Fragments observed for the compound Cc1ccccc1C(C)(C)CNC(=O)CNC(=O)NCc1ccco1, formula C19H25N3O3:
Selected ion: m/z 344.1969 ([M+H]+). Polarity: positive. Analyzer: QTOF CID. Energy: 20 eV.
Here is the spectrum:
Mz: [81.0335, 129.1025, 147.1173, 164.1440, 181.0612, 221.1653, 247.1440]
height: [8.8, 8.1, 5.0, 5.7, 3.5, 100.0, 4.0]
annotation: ["C5H5O+", "C6H13N2O+", "C11H15+", "C11H18N+", "C8H9N2O3+", "C13H21N2O+", "C14H19N2O2+"]
Ion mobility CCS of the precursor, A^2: 186.1
